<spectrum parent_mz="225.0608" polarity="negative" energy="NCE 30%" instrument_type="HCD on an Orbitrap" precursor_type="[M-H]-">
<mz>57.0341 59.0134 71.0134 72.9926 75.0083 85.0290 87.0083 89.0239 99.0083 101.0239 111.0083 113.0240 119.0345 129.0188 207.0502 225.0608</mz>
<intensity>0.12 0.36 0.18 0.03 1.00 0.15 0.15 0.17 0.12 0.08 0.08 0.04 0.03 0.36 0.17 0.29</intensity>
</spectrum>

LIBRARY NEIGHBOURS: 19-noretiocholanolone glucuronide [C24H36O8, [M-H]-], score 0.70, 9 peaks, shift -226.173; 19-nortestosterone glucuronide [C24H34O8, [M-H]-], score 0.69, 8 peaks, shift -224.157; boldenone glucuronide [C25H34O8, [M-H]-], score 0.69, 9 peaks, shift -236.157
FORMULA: C7H14O8
RDBE: 1
CLASS: Organic oxygen compounds > Organooxygen compounds > Carbohydrates and carbohydrate conjugates
GROUPS: carboxylic acid; alcohol
SMILES: O=C(O)C(O)C(O)C(O)C(O)C(O)CO
NAME: Glucoheptonic acid
